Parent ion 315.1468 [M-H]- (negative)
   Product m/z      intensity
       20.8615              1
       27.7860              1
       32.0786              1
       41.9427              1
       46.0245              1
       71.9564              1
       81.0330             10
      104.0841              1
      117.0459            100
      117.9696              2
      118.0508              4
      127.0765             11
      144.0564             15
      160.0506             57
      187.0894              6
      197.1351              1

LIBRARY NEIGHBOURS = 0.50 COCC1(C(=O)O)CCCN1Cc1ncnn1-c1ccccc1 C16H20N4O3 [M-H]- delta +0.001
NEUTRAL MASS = 316.1535
FORMULA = C16H20N4O3
SMILES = CC(C)C(C)(CC(=O)O)NC(=O)c1cc(-n2cccn2)ccn1
INSTRUMENT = Bruker timsTOF Pro 2
COLLISION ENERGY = 60 eV
CCS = 177.1
